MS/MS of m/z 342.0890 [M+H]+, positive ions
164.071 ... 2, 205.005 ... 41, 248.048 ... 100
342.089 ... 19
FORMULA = C19H16ClNO3
FRAGMENTS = 248.048 C13H11ClNO2+, 205.005 C11H6ClO2+
SMILES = O=C(NCCOc1ccccc1)c1ccc(-c2ccc(Cl)cc2)o1
NAME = 5-(4-chlorophenyl)-N-(2-phenoxyethyl)furan-2-carboxamide
INSTRUMENT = Orbitrap ID-X
COLLISION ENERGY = NCE 20%
